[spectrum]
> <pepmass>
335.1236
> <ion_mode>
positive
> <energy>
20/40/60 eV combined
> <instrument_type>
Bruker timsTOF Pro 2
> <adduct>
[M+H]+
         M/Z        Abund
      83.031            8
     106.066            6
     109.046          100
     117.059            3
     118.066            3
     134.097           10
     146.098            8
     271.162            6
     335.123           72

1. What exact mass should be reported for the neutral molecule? 334.1151
2. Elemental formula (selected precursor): C17H20FN2O2S+
3. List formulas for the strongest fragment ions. 109.046 C7H6F+
4. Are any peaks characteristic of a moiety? 109.046 = fluorobenzyl
5. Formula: C17H19FN2O2S
6. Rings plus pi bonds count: 9
7. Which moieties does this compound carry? sulfonamide; benzene ring; pyridine; aryl fluoride
8. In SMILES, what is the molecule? O=S(=O)(Cc1ccccc1F)NCC1(c2ccccn2)CCC1
9. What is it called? 1-(2-fluorophenyl)-N-{[1-(pyridin-2-yl)cyclobutyl]methyl}methanesulfonamide
